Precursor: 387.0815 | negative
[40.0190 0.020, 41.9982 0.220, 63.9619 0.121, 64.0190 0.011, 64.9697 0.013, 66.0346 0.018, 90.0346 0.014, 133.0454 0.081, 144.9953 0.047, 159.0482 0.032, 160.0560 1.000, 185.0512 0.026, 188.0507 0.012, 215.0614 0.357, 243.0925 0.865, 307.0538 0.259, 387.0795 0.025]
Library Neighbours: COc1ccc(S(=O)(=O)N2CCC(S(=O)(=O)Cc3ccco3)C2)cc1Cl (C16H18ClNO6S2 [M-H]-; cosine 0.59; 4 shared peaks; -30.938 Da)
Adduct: [M-H]-
Formula: C19H17FN2O4S
Fragments: 307.0538 C17H11N2O2S-; 160.0560 C10H7FN-; 159.0482 C7H11O2S-; 63.9619 O2S-; 41.9982 CNO-
Diagnostic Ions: 41.9982 = cyanate
Smiles: O=C(c1cc(-c2ccc(F)cc2)c[nH]1)N1CC(S(=O)(=O)Cc2ccco2)C1
Instrument: Orbitrap ID-X, MSn scans merged into one pseudo-MS2
Collision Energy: merged NCE 20/30/40/60
